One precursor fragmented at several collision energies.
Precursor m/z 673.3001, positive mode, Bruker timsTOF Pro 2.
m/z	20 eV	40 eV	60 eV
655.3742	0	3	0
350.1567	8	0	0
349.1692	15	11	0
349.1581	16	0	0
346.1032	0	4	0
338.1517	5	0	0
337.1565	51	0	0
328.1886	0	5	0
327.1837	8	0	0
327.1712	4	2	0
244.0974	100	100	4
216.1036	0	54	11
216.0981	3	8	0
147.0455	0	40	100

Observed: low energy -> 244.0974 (C14H14NO3+) base peak; high energy -> 147.0455 (C9H7O2+) base peak.
Adduct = [2M+H]+
Fragments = 337.1565 C20H21N2O3+; 244.0974 C14H14NO3+; 216.1036 C13H14NO2+; 147.0455 C9H7O2+
Formula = C20H20N2O3
Smiles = c1ccccc1NC(=O)C1CCCN1C(=O)c1ccc2c(c1)CCO2
